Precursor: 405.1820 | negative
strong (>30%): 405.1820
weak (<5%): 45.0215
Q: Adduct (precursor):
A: [M-H]-
Q: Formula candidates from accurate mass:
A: C24H26N2O4 (0.0 ppm), C15H28FN6O4P (-0.2 ppm), C17H28F6N2S (+3.8 ppm), C21H33ClF2OS (-3.9 ppm); 57 CHNOPSFCl formulas within 5 ppm
Q: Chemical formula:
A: C24H26N2O4
Q: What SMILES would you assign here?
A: NC(=O)c1cccc(Oc2ccc(NC(=O)C34CC5CC(CC(O)(C5)C3)C4)cc2)c1
Q: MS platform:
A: Orbitrap ID-X
Q: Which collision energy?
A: 20% (normalized)
